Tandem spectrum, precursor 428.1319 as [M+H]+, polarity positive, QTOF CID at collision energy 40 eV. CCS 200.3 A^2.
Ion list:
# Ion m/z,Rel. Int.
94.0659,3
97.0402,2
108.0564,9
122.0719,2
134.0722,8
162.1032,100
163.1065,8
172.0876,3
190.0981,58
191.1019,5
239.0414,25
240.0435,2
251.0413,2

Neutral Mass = 427.1234
Formula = C21H22ClN5OS
Smiles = Cc1ccc(Cc2cnc(NC(=O)C3CCCN(c4cnccn4)C3)s2)cc1Cl
